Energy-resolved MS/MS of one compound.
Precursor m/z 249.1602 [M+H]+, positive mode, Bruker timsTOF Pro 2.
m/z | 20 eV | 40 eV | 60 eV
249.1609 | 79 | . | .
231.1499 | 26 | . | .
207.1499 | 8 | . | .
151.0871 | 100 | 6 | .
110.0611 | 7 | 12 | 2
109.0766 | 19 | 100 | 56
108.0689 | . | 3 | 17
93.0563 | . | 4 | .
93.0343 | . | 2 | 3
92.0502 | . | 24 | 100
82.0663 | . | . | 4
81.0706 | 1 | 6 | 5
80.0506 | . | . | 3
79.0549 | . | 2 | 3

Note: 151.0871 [C8H11N2O+] is the top peak at low CE, replaced by 92.0502 [C6H6N+] once the energy is high.
fragments	231.1499 C14H19N2O+; 151.0871 C8H11N2O+; 109.0766 C6H9N2+; 108.0689 C6H8N2+; 92.0502 C6H6N+
formula	C14H20N2O2
smiles	CC(=O)Nc1cccc(NC(=O)CCC(C)C)c1
